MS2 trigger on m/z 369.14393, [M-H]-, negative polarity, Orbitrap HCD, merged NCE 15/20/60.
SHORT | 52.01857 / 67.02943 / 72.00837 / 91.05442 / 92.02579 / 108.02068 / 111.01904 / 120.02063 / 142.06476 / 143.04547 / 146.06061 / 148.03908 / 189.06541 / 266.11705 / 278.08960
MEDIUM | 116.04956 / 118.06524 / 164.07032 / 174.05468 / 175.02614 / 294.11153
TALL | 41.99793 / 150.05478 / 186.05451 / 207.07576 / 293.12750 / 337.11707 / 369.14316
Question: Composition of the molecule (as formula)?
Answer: C20H22N2O5
Question: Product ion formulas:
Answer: 337.11707 C19H17N2O4-, 293.12750 C18H17N2O2-, 207.07576 C10H11N2O3-, 150.05478 C8H8NO2-, 41.99793 CNO-
Question: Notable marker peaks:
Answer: 41.99793 = cyanate
Question: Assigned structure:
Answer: c1ccccc1CC(NC(=O)CNC(=O)c1ccc(OC)cc1)C(=O)OC
